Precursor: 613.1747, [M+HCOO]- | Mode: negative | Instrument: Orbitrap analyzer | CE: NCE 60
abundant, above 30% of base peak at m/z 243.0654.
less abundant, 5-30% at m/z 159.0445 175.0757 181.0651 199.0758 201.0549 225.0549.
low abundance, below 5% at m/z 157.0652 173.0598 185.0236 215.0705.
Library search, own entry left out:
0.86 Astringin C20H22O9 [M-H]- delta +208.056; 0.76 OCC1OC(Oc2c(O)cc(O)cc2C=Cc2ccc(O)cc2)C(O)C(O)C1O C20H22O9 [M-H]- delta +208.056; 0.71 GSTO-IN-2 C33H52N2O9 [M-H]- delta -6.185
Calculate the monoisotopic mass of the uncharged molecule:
568.1792
Which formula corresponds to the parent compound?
C26H32O14
What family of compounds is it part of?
Stilbenes / Stilbene glycosides
Biosynthetic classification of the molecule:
Shikimates and Phenylpropanoids / Stilbenoids / Monomeric stilbenes
Putative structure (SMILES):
OCC1OC(Oc2cc(O)cc(C=Cc3ccc(OC4OC(CO)C(O)C(O)C4O)cc3O)c2)C(O)C(O)C1O
Name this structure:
Mulberroside A
Reported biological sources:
Morus alba, Morus nigra, Morus lhou
